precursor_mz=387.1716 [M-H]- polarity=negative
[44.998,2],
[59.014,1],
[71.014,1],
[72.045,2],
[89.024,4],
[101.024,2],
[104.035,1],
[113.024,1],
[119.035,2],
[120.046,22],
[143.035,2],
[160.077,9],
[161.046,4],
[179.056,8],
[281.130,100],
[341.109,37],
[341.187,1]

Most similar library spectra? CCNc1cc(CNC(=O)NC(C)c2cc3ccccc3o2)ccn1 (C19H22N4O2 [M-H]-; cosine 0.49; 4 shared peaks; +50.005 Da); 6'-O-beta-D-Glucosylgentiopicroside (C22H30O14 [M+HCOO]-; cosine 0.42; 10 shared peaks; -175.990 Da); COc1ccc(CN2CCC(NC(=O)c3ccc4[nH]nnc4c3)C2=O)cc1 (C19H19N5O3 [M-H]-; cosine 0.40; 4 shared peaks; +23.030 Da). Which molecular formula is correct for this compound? C24H24N2O3. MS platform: Orbitrap ID-X. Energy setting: NCE 20%.
